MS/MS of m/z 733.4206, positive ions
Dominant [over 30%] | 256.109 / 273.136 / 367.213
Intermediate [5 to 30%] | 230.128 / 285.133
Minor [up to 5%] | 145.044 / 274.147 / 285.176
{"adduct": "[2M+H]+", "formula": "C21H26N4O2", "fragments": "367.213 C21H27N4O2+; 273.136 C14H17N4O2+; 256.109 C14H14N3O2+", "smiles": "O=C(NCCC1=CCCC1)N1CCC(c2nc(-c3ccccc3)no2)CC1", "instrument": "Bruker timsTOF Pro 2", "collision_energy": "40 eV", "ccs": "270.9"}
